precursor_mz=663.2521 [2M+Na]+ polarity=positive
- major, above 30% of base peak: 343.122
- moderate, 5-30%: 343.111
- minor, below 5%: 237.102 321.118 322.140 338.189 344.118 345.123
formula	C15H20N4O2S
smiles	C(=O)(CN1CCCC1c1noc(C)n1)NCCc1ccsc1
name	2-[2-(5-methyl-1,2,4-oxadiazol-3-yl)pyrrolidin-1-yl]-N-[2-(thiophen-3-yl)ethyl]acetamide
instrument	Bruker timsTOF Pro 2
collision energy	20 eV
ccs	249.8
